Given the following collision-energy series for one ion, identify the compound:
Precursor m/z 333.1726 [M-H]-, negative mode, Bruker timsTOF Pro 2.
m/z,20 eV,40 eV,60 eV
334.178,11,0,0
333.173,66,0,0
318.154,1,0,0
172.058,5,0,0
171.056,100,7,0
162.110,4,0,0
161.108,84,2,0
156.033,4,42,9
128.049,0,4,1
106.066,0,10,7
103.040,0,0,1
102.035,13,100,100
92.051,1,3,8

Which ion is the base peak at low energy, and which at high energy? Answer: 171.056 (C10H7N2O-) and 102.035 (C7H4N-), respectively.
formula	C20H22N4O
smiles	N(C(=O)N1CCN(c2ccccc2)CC1)C(C)c1ccc(C#N)cc1
